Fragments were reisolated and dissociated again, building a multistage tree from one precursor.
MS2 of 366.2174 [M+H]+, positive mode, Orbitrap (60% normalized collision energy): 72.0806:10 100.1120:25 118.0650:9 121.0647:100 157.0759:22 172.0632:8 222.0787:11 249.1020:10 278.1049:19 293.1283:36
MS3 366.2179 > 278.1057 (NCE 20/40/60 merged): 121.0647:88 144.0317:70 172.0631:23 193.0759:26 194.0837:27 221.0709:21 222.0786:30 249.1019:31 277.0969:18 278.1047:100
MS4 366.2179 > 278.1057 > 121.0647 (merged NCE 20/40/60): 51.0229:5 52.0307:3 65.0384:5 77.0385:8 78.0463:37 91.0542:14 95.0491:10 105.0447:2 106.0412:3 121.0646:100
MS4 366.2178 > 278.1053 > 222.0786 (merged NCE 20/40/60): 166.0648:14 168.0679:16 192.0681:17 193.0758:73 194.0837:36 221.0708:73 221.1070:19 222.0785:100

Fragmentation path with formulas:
C22H28N3O2+ -(C5H14N)-> C17H14N2O2+ -(C9H5N2O)-> C8H9O+
C22H28N3O2+ -(C5H14N)-> C17H14N2O2+ -(C3H4O)-> C14H10N2O+
{"formula": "C22H27N3O2", "class": "Diazanaphthalenes / Benzodiazines", "smiles": "CCN(CC)CCn1c(=O)c(Cc2ccc(OC)cc2)nc2ccccc21", "name": "Caroverine"}
